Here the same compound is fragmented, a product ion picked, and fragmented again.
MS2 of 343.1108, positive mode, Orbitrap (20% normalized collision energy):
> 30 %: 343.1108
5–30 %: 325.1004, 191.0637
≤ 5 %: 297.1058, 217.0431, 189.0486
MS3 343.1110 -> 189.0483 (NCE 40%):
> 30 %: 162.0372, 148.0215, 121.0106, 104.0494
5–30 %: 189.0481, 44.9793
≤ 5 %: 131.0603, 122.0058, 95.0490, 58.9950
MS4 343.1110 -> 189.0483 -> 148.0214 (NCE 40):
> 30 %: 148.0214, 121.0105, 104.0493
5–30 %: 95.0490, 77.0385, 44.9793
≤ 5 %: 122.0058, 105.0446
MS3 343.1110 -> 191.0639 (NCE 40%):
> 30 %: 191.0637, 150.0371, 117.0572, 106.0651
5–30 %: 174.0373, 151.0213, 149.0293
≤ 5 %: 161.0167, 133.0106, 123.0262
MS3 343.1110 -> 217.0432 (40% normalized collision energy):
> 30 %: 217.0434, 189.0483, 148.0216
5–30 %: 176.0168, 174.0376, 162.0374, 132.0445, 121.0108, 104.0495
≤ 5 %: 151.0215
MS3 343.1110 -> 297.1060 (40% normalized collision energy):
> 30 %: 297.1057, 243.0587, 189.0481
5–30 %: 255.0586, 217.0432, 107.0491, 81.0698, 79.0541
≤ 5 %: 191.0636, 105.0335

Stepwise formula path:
C18H19N2O3S+ -(C8H10O3)-> C10H9N2S+ -(C2H3N)-> C8H6NS+
C18H19N2O3S+ -(C8H8O3)-> C10H11N2S+
C18H19N2O3S+ -(C7H10O2)-> C11H9N2OS+
C18H19N2O3S+ -(CH2O2)-> C17H17N2OS+
1. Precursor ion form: [M+H]+
2. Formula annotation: C18H18N2O3S
3. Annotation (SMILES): Cc1nc(-c2ccc(NC(=O)C3CC=CCC3C(=O)O)cc2)cs1
